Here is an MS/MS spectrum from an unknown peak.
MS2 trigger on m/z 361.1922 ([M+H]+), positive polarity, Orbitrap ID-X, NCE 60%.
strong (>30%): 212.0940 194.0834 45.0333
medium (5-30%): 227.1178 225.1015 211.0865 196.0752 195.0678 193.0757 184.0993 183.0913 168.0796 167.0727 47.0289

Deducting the [M+H]+ adduct from the precursor gives 361.1922 - 1.0073 = 360.1849 Da.
formula_candidates=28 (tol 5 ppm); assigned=C20H25FN2O3; error=0.0 ppm; rdbe=9
Key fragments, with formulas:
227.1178 C14H15N2O+, loss of C6H11FO2
212.0940 C13H12N2O+, loss of C7H14FO2
211.0865 C13H11N2O+, loss of C7H15FO2
194.0834 C13H10N2+, loss of C7H16FO3
184.0993 C12H12N2+, loss of C8H14FO3
183.0913 C12H11N2+, loss of C8H15FO3
167.0727 C12H9N+, loss of C8H17FNO3
47.0289 C2H4F+, loss of C18H22N2O3
45.0333 C2H5O+, loss of C18H21FN2O2
Identified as Flobetapir (C20H25FN2O3); SMILES: c1cc(C=Cc2ccc(OCCOCCOCCF)nc2)ccc1NC
Chemical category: Benzenoids > Benzene and substituted derivatives > Styrenes
